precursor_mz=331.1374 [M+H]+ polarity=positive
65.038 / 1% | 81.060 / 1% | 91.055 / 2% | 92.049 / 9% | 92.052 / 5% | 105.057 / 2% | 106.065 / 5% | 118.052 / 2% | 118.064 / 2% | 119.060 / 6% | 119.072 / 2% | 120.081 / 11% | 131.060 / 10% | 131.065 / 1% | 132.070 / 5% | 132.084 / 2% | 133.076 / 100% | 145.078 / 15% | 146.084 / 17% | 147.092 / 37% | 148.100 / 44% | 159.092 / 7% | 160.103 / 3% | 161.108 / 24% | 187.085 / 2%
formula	C14H17F3N4O2
precursor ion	C14H18F3N4O2+
smiles	CN1CCN(CC(=O)NC(=O)NCC(F)(F)F)c2ccccc21
instrument	Bruker timsTOF Pro 2
collision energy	60 eV
ccs	173.8
